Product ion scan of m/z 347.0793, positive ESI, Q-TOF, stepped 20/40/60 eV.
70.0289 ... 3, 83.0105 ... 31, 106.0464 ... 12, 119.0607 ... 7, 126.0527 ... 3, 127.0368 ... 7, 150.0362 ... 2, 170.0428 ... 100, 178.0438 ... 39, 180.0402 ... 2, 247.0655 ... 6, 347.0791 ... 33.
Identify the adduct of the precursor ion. [M+H]+. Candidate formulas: C14H17F2N2O2PS (+1.1 ppm), C11H16F2O10 (+2.5 ppm), C13H13F3N4O2S (+2.6 ppm), C19H11FN4S (+9.2 ppm), C15H16F2O5S (+9.7 ppm); 117 CHNOPSFCl formulas within 10 ppm. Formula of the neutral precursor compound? C13H13F3N4O2S. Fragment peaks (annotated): 178.0438 C8H8N3S+, 170.0428 C5H7F3NO2+, 106.0464 C4H6F2N+, 83.0105 C2H2F3+. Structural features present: carbamate, thioether, benzene ring, trifluoromethyl. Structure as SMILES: O=C(NCCSc1ncn(-c2ccccc2)n1)OCC(F)(F)F.
